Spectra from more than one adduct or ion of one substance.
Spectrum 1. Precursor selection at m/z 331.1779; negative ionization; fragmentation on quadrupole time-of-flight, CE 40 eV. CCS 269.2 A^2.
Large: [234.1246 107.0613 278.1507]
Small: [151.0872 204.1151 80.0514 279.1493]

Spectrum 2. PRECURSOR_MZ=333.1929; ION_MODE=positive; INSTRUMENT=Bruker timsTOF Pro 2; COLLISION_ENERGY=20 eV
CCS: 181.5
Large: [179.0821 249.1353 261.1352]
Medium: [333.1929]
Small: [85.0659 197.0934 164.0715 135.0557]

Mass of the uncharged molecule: 332.1852 from 331.1779 as [M-H]-, 332.1856 from 333.1929 as [M+H]+.
Formula: C17H24N4O3
Fragments: from the [M-H]- precursor, 278.1507 C14H20N3O3-; 234.1246 C12H16N3O2-; 151.0872 C8H11N2O-; 107.0613 C6H7N2-
Smiles: C1CC(N(CCC#N)C(=O)c2n[nH]c3c2CC(C)OC3C)CCO1
